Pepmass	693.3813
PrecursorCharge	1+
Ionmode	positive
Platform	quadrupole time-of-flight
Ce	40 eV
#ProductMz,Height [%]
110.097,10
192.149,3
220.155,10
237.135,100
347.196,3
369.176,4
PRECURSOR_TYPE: [2M+H]+. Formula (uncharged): C15H22N8O2. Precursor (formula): C30H45N16O4+. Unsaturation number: 9. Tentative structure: C1CC(n2cc(C(=O)OC)nn2)CN(C(C)c2nnnn2C2CC2)C1.
